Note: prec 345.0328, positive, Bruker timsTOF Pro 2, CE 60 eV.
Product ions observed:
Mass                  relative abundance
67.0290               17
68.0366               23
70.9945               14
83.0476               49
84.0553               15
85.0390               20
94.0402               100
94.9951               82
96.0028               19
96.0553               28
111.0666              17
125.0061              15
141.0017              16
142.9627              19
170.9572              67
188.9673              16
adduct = [M+H]+
formula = C11H12N4O5S2
smiles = Cc1cc(S(=O)(=O)Nc2cnn(CC(N)=O)c2)sc1C(=O)O
